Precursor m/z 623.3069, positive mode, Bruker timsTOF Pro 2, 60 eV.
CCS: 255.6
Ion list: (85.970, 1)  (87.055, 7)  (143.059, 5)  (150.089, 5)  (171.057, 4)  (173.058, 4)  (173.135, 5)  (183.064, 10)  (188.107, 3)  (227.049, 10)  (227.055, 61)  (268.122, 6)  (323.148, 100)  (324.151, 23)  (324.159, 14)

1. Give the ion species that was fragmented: [2M+Na]+
2. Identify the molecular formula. C16H20N4O2
3. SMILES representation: O=C(OCC1CCCCC1)c1cn(Cc2cccnc2)nn1
4. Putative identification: cyclohexylmethyl 1-[(pyridin-3-yl)methyl]-1H-1,2,3-triazole-4-carboxylate
